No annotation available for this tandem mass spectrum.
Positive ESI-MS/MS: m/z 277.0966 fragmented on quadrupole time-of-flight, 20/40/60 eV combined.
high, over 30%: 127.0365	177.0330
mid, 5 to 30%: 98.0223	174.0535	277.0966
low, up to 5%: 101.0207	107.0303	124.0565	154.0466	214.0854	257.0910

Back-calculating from [M+H]+, 277.0966 - 1.0073 yields a neutral mass of 276.0893 Da.
Elemental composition C12H12F4N2O (+2.7 ppm, RDBE 6), picked from 36 formulas within 10 ppm.
Proposed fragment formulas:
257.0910 C12H12F3N2O+, loss of hydrogen fluoride (FH)
177.0330 C8H5F4+, loss of C4H8N2O
98.0223 C2H3F3N+, loss of C10H10FNO
Interpreted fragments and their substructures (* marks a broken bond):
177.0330 *C(c1ccc(F)cc1)C(F)(F)F
98.0223 *NC(*)C(F)(F)F
ID: C=CCNC(=O)NC(c1ccc(F)cc1)C(F)(F)F  FORMULA: C12H12F4N2O
